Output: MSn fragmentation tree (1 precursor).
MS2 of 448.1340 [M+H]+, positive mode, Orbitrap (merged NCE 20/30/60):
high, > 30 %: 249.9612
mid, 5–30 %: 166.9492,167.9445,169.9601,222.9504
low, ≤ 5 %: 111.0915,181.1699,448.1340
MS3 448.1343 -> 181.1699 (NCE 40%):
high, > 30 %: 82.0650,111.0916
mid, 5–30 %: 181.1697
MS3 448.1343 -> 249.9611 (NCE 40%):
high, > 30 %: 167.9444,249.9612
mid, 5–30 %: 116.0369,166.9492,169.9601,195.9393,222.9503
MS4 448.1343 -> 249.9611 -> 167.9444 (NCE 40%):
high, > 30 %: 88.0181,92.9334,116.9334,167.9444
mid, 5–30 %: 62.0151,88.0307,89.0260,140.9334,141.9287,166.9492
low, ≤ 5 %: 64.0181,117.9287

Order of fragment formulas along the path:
C20H27BrN5O2+ -(C9H6BrN3O2)-> C11H21N2+
C20H27BrN5O2+ -(C11H22N2O)-> C9H5BrN3O+ -(C3H2N2O)-> C6H3BrN+
- What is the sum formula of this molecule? C20H26BrN5O2
- What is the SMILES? CCCC(C)NC(=O)C1CCCN(C(=O)c2ccc(Br)cc2-n2cncn2)C1
